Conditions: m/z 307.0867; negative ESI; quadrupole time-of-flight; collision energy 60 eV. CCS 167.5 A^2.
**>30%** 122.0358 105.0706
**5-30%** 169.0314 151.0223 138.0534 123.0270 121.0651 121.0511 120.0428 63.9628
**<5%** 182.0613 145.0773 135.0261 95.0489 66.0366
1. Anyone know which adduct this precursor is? [M-H]-
2. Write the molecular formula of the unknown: C13H16N4O3S
3. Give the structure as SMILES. S(=O)(=O)(Nc1n[nH]c(C)c1C(N)=O)c1cc(C)ccc1C
4. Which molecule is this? 3-(2,5-dimethylbenzenesulfonamido)-5-methyl-1H-pyrazole-4-carboxamide
